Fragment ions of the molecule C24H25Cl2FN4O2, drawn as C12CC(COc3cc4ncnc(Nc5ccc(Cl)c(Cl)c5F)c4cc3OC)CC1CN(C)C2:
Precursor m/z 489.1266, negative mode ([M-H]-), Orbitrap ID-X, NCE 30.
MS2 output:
strong (>30%): 330.991 [C15H7Cl2N3O2-] 469.119 [C24H23Cl2N4O2-]
medium (5-30%): 315.968 [C14H4Cl2N3O2-] 329.983 [C15H6Cl2N3O2-]
weak (<5%): 295.015 301.989 [C14H6Cl2N3O-] 331.999 [C15H8Cl2N3O2-] 489.126 [C24H24Cl2FN4O2-]
